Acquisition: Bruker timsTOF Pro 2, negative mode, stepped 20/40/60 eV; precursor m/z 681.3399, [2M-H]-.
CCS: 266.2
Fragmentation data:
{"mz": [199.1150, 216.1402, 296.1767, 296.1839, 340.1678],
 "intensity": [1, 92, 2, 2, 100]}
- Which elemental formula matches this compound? C19H23N3O3
- What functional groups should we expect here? carboxylic acid, amide, benzene ring, pyrazole
- What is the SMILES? O=C(O)Cn1ccc(NC(=O)CC2CCC(c3ccccc3)CC2)n1
